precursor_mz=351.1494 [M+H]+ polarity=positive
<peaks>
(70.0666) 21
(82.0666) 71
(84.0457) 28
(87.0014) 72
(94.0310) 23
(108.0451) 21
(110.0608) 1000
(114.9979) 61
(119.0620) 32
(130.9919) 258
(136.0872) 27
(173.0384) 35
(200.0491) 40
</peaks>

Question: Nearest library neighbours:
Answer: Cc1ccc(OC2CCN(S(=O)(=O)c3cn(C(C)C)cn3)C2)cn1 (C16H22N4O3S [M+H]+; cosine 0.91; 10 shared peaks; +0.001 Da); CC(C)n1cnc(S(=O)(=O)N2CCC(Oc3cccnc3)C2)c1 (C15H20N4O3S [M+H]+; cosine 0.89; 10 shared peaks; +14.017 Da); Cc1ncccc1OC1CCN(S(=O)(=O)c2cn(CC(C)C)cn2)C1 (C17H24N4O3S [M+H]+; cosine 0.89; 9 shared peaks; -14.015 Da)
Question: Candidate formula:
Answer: C16H22N4O3S
Question: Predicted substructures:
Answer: sulfonamide; pyridine; pyrrolidine; imidazole
Question: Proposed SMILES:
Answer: Cc1ncccc1OC1CCN(S(=O)(=O)c2cn(C(C)C)cn2)C1
Question: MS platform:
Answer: Bruker timsTOF Pro 2
Question: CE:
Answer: 60 eV
Question: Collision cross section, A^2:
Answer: 183.1
